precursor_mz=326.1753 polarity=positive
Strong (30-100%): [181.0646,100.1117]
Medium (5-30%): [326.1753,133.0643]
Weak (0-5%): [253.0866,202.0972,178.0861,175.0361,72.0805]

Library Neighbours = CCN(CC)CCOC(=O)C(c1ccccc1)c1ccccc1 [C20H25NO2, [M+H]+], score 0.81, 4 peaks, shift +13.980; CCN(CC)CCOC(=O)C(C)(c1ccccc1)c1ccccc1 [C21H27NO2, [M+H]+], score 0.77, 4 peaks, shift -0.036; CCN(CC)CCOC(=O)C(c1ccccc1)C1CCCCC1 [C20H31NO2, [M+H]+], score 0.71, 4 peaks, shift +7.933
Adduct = [M+H]+
Neutral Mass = 325.1678
Formula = C20H23NO3
Fragments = 181.0646 C13H9O+; 133.0643 C9H9O+; 100.1117 C6H14N+
Smiles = CCN(CC)CCOC(=O)C1c2ccccc2Oc2ccccc21
Instrument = Orbitrap ID-X
Collision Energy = NCE 30
